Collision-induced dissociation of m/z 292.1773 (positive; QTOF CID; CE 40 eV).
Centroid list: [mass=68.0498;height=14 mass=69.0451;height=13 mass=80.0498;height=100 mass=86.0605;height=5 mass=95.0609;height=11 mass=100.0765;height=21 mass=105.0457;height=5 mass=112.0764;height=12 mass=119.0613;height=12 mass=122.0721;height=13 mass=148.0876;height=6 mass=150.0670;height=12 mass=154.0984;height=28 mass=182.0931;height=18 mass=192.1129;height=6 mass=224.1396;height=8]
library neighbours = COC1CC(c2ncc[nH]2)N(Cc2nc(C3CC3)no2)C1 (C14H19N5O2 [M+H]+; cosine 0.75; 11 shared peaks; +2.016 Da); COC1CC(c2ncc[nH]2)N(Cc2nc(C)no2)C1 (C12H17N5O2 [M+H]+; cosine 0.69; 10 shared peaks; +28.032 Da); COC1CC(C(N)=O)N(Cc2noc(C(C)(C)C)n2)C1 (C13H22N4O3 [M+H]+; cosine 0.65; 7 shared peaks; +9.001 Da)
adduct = [M+H]+
candidate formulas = C14H21N5O2 (+1.7 ppm), C11H22FN5O3 (-2.2 ppm), C12H26N3O3P (-4.0 ppm), C13H25NO6 (+6.3 ppm), C11H25N5O2S (-9.9 ppm); 9 CHNOPSFCl formulas within 10 ppm
formula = C14H21N5O2
rdbe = 7
smiles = COC1CC(c2ncc[nH]2)N(Cc2nc(C(C)C)no2)C1
name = 5-{[(4R)-2-(1H-imidazol-2-yl)-4-methoxypyrrolidin-1-yl]methyl}-3-(propan-2-yl)-1,2,4-oxadiazole
